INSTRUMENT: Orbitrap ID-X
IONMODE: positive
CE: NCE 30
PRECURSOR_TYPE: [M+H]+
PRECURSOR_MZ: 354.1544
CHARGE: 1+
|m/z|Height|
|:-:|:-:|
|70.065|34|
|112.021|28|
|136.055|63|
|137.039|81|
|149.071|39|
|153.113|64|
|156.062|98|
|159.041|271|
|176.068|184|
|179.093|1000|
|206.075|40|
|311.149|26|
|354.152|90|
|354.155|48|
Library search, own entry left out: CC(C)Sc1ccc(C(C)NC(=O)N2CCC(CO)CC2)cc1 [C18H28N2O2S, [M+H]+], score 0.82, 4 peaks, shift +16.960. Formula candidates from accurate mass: C18H22ClF2N3 (+0.3 ppm), C17H23NO7 (-0.9 ppm), C8H20ClF4N9 (+1.4 ppm), C16H18F3N5O (+2.2 ppm), C10H20FN7O6 (+3.4 ppm); 28 CHNOPSFCl formulas within 5 ppm. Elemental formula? C16H18F3N5O. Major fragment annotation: 179.093 C8H11N4O+, 176.068 C8H9F3N+, 159.041 C8H6F3+, 156.062 C8H8F2N+, 153.113 C7H13N4+. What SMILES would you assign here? CN1CCn2nc(NC(=O)NCc3ccccc3C(F)(F)F)cc2C1.
